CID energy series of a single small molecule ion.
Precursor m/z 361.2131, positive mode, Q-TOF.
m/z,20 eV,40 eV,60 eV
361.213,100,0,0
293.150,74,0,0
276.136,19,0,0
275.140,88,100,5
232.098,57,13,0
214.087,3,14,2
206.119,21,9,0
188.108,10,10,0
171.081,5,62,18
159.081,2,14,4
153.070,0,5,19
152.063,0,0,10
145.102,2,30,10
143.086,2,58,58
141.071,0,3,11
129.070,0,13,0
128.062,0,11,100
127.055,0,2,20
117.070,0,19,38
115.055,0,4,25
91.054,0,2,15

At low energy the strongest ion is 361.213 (C20H29N2O4+), but at high energy 128.062 (C10H8+) outgrows it.
Which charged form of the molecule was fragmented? [M+H]+
Which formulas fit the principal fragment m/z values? 293.150 C15H21N2O4+; 275.140 C15H19N2O3+; 232.098 C13H14NO3+; 214.087 C13H12NO2+; 206.119 C12H16NO2+; 188.108 C12H14NO+; 171.081 C12H11O+; 159.081 C11H11O+
What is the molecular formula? C20H28N2O4
Suggested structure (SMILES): O=C(O)c1ccccc1C1CCN(C(=O)NCCOC2CCCC2)CC1
